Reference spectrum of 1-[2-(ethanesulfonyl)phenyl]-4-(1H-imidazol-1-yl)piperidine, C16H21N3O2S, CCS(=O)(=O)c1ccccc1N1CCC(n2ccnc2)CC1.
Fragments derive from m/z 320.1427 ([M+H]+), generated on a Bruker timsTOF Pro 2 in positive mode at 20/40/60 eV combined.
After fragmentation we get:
m/z 198.059 <100> | 320.144 <74> | 252.106 <67> | 124.022 <18> | 152.017 <18> | 92.050 <13> | 109.011 <10> | 80.050 <9> | 224.075 <7> | 200.057 <7> | 119.037 <7> | 130.066 <6> | 134.007 <6> | 162.038 <6> | 140.017 <5> | 254.104 <4> | 150.037 <4> | 144.081 <4> | 178.034 <4> | 104.050 <3>
